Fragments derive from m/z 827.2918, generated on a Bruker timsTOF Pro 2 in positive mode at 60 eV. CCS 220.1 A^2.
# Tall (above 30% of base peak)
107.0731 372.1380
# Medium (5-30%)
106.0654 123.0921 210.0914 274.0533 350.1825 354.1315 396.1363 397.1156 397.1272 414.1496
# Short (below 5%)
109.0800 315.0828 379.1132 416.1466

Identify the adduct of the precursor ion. [2M+H]+
Elemental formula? C21H23N3O4S
Give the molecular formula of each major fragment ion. 372.1380 C19H22N3O3S+; 274.0533 C14H12NO3S+; 210.0914 C14H12NO+; 123.0921 C7H11N2+; 107.0731 C7H9N+; 106.0654 C7H8N+
What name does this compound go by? N-(4-methylphenyl)-4-{4-oxo-3,9-diazabicyclo[4.2.1]nonane-9-carbonyl}benzene-1-sulfonamide
Give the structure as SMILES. Cc1ccc(NS(=O)(=O)c2ccc(C(=O)N3C4CCC3CC(=O)NC4)cc2)cc1
